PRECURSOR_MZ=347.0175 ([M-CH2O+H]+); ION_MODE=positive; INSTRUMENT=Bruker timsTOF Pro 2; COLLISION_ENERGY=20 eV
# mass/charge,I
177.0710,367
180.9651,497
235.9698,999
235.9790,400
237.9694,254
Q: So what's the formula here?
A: C17H14BrFN2O2
Q: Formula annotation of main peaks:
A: 235.9698 C10H7BrNO+
Q: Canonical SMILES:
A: COc1ccc(F)c(NCc2ncc(-c3ccccc3Br)o2)c1
